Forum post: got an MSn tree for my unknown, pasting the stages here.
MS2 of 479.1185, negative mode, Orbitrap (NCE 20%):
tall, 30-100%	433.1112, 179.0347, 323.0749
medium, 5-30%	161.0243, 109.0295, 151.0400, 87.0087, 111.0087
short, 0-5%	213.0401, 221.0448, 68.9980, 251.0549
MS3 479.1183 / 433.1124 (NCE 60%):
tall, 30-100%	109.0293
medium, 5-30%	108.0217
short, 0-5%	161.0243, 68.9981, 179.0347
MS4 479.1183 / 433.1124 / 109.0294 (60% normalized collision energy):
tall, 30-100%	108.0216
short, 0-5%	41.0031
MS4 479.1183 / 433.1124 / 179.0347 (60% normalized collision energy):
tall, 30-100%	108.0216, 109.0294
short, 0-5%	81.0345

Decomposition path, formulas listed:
C22H23O12-, minus CH2O2 gives C21H21O10-, minus C15H16O8 gives C6H5O2-
C22H23O12-, minus CH2O2 gives C21H21O10-, minus C12H14O6 gives C9H7O4-
Q: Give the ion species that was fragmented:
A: [M+HCOO]-
Q: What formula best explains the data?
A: C21H22O10
Q: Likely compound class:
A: Saccharolipids
Q: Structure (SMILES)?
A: O=C1C=CC(O)(C=CC(=O)OCC2OC(Oc3ccc(O)cc3)C(O)C(O)C2O)C=C1
Q: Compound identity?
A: Robustaside D
